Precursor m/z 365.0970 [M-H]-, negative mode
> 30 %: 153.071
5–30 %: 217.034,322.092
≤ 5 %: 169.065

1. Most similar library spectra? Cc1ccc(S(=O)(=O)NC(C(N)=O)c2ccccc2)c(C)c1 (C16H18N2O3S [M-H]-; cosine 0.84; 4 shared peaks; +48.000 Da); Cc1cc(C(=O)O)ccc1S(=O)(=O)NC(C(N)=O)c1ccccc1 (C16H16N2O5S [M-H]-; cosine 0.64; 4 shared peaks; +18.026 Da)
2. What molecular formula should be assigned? C20H18N2O3S
3. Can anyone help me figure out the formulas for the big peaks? 322.092 C19H16NO2S-, 217.034 C12H9O2S-, 153.071 C12H9-
4. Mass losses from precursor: CHNO (isocyanic acid) to 322.092
5. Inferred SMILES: NC(=O)C(NS(=O)(=O)c1ccccc1-c1ccccc1)c1ccccc1
6. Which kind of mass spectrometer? Bruker timsTOF Pro 2
7. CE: 40 eV
8. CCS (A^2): 180.9
